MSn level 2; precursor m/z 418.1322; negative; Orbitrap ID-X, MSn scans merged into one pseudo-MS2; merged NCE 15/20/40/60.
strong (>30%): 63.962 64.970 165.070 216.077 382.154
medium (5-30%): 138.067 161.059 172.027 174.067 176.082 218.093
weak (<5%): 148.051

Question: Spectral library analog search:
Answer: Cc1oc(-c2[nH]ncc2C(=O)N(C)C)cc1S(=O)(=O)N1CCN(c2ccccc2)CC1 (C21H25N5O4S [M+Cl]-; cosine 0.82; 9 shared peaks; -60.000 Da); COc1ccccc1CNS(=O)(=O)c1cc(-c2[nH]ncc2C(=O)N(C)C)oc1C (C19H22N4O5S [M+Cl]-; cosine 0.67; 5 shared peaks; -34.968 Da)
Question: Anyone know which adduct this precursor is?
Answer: [M+Cl]-
Question: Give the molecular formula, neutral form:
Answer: C16H25N5O4S
Question: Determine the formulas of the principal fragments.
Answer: 382.154 C16H24N5O4S-; 165.070 C5H13N2O2S-; 64.970 HO2S-
Question: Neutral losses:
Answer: ClH (hydrogen chloride) to 382.154
Question: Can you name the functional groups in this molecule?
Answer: amide, tertiary amine, sulfonamide, furan, pyrazole
Question: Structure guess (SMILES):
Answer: Cc1oc(-c2[nH]ncc2C(=O)N(C)C)cc1S(=O)(=O)NCCCN(C)C
Question: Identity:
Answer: 5-(4-{[3-(DIMETHYLAMINO)PROPYL]SULFAMOYL}-5-METHYLFURAN-2-YL)-N,N-DIMETHYL-1H-PYRAZOLE-4-CARBOXAMIDE
